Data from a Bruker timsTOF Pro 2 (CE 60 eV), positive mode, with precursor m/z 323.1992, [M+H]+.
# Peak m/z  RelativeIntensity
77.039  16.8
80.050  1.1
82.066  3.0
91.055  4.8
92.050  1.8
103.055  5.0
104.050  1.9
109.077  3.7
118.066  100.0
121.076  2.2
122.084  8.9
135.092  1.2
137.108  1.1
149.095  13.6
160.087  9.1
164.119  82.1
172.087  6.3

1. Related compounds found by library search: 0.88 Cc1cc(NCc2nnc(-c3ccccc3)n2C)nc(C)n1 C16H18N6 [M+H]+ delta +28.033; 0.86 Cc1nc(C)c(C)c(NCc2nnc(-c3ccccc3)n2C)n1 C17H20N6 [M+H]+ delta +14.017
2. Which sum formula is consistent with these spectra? C18H22N6
3. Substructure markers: 77.039 = phenyl
4. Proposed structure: CCc1cc(NCc2nnc(-c3ccccc3)n2C)nc(CC)n1
